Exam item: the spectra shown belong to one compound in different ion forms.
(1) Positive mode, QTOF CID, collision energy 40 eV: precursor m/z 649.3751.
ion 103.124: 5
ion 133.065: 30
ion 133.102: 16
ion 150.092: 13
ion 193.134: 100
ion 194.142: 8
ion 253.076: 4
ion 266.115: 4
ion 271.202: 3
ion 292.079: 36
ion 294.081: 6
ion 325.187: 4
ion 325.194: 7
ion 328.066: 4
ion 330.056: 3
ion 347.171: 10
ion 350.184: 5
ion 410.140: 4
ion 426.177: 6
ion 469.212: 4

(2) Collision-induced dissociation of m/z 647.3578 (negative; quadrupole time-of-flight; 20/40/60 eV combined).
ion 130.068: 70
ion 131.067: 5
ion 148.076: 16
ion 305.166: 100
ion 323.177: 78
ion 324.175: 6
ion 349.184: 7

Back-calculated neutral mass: 324.1839 from 649.3751 as [2M+H]+; 324.1825 from 647.3578 as [2M-H]-.
Which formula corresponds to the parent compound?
C20H24N2O2
Major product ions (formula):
from the [2M+H]+ precursor, 194.142 C11H18N2O+, 193.134 C11H17N2O+, 150.092 C9H12NO+, 133.102 C10H13+, 133.065 C9H9O+
2D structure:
Cc1ccc(CCNC(=O)NC2c3ccccc3CC2O)c(C)c1
Title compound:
1-[2-(2,4-dimethylphenyl)ethyl]-3-[(1S,2R)-2-hydroxy-2,3-dihydro-1H-inden-1-yl]urea
